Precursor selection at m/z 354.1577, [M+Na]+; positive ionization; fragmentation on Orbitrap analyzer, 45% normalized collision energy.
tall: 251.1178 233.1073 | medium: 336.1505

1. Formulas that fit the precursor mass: C21H21N3O (+0.1 ppm), C13H22F5N3O (+0.5 ppm), C13H23ClFN7 (-0.8 ppm), C13H25N5O3S (+2.0 ppm), C8H26ClN9OS (+4.6 ppm); 18 CHNOPSFCl formulas within 5 ppm
2. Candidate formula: C21H21N3O
3. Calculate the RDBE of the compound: 13
4. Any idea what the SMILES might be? Cc1ccc2nc(C(=O)N3CCCC3)cc(Nc3ccccc3)c2c1
